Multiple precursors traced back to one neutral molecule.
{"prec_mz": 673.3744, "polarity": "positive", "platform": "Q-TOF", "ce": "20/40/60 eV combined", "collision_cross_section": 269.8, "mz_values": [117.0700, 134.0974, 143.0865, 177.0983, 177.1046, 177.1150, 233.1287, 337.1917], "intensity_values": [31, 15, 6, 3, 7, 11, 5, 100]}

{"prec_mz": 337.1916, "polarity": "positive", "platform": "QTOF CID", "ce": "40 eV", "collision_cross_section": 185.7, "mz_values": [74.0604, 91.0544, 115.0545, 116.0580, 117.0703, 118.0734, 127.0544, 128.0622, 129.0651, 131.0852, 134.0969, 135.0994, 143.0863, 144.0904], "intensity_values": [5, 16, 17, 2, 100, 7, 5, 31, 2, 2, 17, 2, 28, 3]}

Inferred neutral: 336.1836 from 673.3744 as [2M+H]+, 336.1843 from 337.1916 as [M+H]+
Q: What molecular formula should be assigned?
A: C21H24N2O2
Q: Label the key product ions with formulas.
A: from the [2M+H]+ precursor, 337.1917 C21H25N2O2+, 177.1046 C10H13N2O+, 143.0865 C11H11+, 134.0974 C9H12N+, 117.0700 C9H9+
Q: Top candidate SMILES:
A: O=C(NC1CCOC(c2ccccc2)C1)NC1CC1c1ccccc1
